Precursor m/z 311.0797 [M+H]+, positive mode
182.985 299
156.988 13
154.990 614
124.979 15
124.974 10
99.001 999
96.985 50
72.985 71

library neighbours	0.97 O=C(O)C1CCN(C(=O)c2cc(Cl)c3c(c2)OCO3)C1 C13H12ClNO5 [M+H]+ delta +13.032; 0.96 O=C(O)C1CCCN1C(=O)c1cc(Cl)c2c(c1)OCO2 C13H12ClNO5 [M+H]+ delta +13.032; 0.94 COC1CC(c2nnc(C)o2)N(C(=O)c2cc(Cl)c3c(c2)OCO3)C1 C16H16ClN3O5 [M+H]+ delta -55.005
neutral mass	310.0720
candidate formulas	C11H18O8S (+0.6 ppm), C14H15ClN2O4 (+1.3 ppm), C9H18ClF3N2O2S (-1.7 ppm), C10H16FN2O6P (-1.9 ppm), C9H15ClF4N2O3 (+5.5 ppm); 67 CHNOPSFCl formulas within 10 ppm
formula	C14H15ClN2O4
smiles	CC1CN(C(=O)c2cc(Cl)c3c(c2)OCO3)CC1C(N)=O
instrument	Bruker timsTOF Pro 2
collision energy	60 eV
ccs	239.7
